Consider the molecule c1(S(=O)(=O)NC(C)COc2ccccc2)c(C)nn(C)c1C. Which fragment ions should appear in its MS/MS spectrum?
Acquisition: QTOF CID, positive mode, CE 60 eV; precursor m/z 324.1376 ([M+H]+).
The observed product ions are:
Peak m/z     Height       Ion
--------------------------------------
77.039       0.193        C6H5+
79.055       0.058        C6H7+
82.065       0.119
95.061       0.209        C5H7N2+
98.006       0.056
107.050      0.160        C7H7O+
107.061      0.058        C6H7N2+
109.077      1.000        C6H9N2+
111.092      0.431        C6H11N2+
125.017      0.085        C5H5N2S+
125.071      0.112
142.020      0.168        C5H6N2OS+
143.027      0.098        C5H7N2OS+
171.023      0.217
173.038      0.054
188.050      0.137
CCS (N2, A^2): 166.6
